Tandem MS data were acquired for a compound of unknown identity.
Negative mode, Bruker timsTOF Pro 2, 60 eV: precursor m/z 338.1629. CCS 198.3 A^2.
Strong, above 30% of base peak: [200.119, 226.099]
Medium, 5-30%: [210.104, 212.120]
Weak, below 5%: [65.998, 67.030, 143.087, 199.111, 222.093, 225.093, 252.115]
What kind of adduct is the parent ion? [M-H]-
What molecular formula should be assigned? C18H21N5O2
Structure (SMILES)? Cc1cc(C)c(-c2cc(NC(=O)c3cnn(CCO)c3)[nH]n2)cc1C
